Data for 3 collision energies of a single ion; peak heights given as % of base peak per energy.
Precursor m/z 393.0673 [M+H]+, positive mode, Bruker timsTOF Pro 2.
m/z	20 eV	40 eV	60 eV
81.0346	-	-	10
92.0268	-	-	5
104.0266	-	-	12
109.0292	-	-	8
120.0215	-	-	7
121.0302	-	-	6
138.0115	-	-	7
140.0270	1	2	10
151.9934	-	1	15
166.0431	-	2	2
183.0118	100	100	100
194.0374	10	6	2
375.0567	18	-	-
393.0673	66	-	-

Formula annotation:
C18H17ClN2O4S
Resolved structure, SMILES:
CS(=O)(=O)c1ccccc1C(=O)NC1CCN(c2ccccc2Cl)C1=O
